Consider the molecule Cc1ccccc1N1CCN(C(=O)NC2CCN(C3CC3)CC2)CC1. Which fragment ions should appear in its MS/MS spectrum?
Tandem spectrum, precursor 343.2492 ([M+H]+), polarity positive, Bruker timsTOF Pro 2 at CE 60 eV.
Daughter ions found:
80.051 5
82.066 15
84.082 10
91.055 8
94.066 5
96.082 26
117.058 6
118.066 14
119.074 25
122.098 20
124.113 100
125.073 8
132.082 10
134.097 48
167.119 39
177.140 7
CCS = 192.5
